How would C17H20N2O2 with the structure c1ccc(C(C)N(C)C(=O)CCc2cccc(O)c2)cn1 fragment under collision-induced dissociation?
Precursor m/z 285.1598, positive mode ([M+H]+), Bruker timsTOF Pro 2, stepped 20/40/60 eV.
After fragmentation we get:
77.039  10 <C6H5+>
78.035  6 <C5H4N+>
79.055  4 <C6H7+>
80.050  11 <C5H6N+>
103.055  4 <C8H7+>
106.066  78 <C7H8N+>
107.050  13 <C7H7O+>
108.081  8 <C7H10N+>
121.067  19 <C8H9O+>
162.092  9 <C10H12NO+>
180.102  5 <C10H14NO2+>
285.161  100 <C17H21N2O2+>
